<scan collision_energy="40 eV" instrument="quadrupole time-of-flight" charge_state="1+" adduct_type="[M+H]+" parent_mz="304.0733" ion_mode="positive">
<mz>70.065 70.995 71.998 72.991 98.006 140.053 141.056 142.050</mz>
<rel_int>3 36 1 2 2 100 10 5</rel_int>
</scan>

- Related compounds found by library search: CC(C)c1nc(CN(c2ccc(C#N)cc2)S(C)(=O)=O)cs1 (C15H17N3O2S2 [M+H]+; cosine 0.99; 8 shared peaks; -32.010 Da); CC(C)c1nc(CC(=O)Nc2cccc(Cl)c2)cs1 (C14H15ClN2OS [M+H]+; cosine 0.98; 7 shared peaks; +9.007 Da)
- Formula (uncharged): C12H12F3N3OS
- MS2 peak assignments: 140.053 C7H10NS+
- Structure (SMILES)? CC(C)c1nc(Cn2nc(C(F)(F)F)ccc2=O)cs1
